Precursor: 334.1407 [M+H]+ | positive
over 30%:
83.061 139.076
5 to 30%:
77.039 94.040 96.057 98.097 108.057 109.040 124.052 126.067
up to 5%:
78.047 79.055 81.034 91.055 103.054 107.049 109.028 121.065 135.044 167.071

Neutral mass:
333.1325
What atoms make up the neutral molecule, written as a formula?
C16H19N3O5
Structurally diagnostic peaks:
77.039 = phenyl
Enter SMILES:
c1cnn(C)c1C(=O)NC(CC(=O)O)c1ccc(OC)c(OC)c1
Proper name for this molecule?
3-(3,4-dimethoxyphenyl)-3-[(1-methyl-1H-pyrazol-5-yl)formamido]propanoic acid
Instrument:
Bruker timsTOF Pro 2
Energy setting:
60 eV
CCS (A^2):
186.7
